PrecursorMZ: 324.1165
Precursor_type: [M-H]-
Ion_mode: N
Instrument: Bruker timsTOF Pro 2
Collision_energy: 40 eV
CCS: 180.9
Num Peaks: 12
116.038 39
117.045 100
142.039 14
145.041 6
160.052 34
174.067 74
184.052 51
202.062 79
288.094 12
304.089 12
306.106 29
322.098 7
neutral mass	325.1227
formula	C18H16FN3O2
smiles	O=C(c1cccc2[nH]cnc12)N1CC(O)CC1c1ccc(F)cc1
name	1-(1H-1,3-benzodiazole-4-carbonyl)-5-(4-fluorophenyl)pyrrolidin-3-ol
